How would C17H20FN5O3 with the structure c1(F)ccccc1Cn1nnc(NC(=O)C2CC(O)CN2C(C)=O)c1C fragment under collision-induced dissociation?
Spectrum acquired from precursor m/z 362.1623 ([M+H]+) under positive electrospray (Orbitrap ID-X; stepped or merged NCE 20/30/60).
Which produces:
58.0649:2 [C3H8N+], 68.0492:13 [C4H6N+], 86.0598:100 [C4H8NO+]
109.0446:36 [C7H6F+], 128.0707:73 [C6H10NO2+], 156.0656:23 [C7H10NO3+]
207.1044:19 [C10H12FN4+], 231.1047:3 [C12H12FN4+], 344.1522:7 [C17H19FN5O2+]
362.1628:9 [C17H21FN5O3+]
